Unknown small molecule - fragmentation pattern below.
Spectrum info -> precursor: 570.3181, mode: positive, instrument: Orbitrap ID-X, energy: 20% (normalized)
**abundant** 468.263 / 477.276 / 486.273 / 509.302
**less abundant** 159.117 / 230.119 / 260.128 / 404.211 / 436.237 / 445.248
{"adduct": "[M+H-H2O]+", "formula": "C31H45N3O8", "groups": "lactam, phenol, alcohol, methoxy, aniline nitrogen, carbamate, benzene ring", "smiles": "C=CCNc1c(O)cc2c(O)c1CC(C)CC(OC)C(O)C(C)C=C(C)C(OC(N)=O)C(OC)C=CC=C(C)C(=O)N2", "name": "Retaspimycin"}
